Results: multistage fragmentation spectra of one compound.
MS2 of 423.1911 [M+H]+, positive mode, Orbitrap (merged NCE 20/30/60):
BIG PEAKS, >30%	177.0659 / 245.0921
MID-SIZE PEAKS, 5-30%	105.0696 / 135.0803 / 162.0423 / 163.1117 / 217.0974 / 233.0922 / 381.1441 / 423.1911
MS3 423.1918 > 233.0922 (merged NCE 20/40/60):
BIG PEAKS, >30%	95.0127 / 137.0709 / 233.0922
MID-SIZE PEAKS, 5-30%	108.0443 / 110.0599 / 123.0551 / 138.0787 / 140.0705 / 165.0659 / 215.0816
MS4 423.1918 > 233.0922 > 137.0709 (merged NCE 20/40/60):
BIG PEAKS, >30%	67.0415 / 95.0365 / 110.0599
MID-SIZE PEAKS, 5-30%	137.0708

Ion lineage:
C24H27N2O5+ -(C12H14O2)-> C12H13N2O3+ -(C5H4O2)-> C7H9N2O+
FORMULA: C24H26N2O5
SMILES: COc1ccc(NC(=O)c2ccco2)cc1NC(=O)COc1cc(C)ccc1C(C)C
